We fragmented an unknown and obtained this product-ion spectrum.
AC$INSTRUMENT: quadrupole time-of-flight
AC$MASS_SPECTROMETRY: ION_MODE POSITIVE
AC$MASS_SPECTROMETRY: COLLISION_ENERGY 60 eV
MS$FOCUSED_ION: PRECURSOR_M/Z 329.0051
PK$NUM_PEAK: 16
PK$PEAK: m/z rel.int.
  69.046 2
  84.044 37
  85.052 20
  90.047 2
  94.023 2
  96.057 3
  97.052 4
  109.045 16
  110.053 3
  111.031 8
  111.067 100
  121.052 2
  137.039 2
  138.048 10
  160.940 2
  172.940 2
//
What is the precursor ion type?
[M+H]+
Neutral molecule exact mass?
327.9971
Calculated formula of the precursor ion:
C11H11BrFN4O2+
Fragment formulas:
110.053 C7H7F+; 109.045 C7H6F+; 85.052 C2H5N4+
Fragment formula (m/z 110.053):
C7H7F+
Assign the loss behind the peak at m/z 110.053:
C4H4BrN4O2
Are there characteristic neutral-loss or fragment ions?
109.045 = fluorobenzyl
Neutral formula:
C11H10BrFN4O2
Determine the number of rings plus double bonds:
8
Please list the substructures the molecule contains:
amide; benzene ring; aryl fluoride; aryl bromide
Resolved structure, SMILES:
CC(Oc1ccc(F)cc1Br)C(=O)Nc1nnc[nH]1
Name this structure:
2-(2-bromo-4-fluorophenoxy)-N-(4H-1,2,4-triazol-3-yl)propanamide
